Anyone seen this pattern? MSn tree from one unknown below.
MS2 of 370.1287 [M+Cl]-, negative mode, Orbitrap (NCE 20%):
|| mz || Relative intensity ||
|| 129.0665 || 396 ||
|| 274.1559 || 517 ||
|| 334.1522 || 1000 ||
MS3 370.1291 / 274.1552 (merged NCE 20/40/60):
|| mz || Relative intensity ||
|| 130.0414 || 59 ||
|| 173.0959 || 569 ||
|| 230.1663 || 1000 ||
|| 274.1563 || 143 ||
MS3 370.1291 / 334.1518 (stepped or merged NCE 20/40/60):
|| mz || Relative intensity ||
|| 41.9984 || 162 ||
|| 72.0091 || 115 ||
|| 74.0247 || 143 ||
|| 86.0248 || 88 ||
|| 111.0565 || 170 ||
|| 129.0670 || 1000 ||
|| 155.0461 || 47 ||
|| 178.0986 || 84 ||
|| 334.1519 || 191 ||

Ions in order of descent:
C15H21ClN5O4-, minus ClH gives C15H20N5O4-
What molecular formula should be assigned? C15H21N5O4. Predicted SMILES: NC(=O)C1CN(C(=O)Nc2ccc(N3CCOCC3)nc2)CCO1. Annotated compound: N4-[6-(morpholin-4-yl)pyridin-3-yl]morpholine-2,4-dicarboxamide.
